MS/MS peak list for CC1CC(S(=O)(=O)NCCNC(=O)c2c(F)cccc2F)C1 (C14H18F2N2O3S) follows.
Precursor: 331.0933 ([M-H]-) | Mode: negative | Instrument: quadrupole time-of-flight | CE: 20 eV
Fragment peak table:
strong (>30%): 217.066 [C8H13N2O3S-]
medium (5-30%): 113.020 [C6H3F2-] 331.093 [C14H17F2N2O3S-]
weak (<5%): 93.015 [C6H2F-]
CCS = 175.5
